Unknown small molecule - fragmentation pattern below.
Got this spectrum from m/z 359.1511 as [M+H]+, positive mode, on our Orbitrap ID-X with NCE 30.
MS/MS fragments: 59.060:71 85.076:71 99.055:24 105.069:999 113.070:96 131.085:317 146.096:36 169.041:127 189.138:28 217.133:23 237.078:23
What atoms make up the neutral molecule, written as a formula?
C20H23ClN2O2
Give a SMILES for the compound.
O=C(NN=CCC(C)c1ccccc1)C(C)Oc1ccc(Cl)c(C)c1
Substance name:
2-(4-chloro-3-methylphenoxy)-N'-[(1E)-3-phenylbutylidene]propanehydrazide
